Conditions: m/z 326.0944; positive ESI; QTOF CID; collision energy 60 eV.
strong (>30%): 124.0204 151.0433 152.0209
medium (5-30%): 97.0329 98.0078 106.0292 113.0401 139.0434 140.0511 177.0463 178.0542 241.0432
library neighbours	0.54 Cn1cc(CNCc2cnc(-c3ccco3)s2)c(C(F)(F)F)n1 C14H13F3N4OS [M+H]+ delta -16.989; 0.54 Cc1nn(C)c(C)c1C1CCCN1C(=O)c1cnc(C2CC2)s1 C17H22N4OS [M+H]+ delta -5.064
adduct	[M+H]+
formula	C17H12FN3O3
fragments	178.0542 C9H7FN2O+, 177.0463 C9H6FN2O+, 106.0292 C6H4NO+
groups	methoxy, nitrile, benzene ring, pyrimidine, aryl fluoride
name	4-[(7-fluoro-6-methoxyquinazolin-4-yl)oxy]-3-methoxybenzonitrile
smiles	COc1cc2c(Oc3ccc(C#N)cc3OC)ncnc2cc1F
